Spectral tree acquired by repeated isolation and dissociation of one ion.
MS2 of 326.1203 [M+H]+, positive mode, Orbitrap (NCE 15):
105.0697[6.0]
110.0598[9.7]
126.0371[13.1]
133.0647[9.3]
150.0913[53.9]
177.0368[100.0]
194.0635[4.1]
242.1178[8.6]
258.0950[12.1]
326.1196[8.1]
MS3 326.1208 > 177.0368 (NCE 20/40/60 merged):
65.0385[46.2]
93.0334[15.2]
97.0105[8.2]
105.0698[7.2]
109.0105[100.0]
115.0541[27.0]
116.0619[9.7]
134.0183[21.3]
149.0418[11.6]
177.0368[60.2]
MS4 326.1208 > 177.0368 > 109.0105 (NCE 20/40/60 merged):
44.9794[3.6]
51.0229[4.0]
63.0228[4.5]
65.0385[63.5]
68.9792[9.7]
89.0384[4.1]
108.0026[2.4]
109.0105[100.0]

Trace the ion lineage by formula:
C19H20NO2S+ -(C9H11NO)-> C10H9OS+ -(C4H4O)-> C6H5S+
1. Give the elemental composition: C19H19NO2S
2. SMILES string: c1ccc(C(CNC(=O)CCc2ccccc2)c2ccco2)s1
3. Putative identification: N-[2-(furan-2-yl)-2-(thiophen-2-yl)ethyl]-3-phenylpropanamide
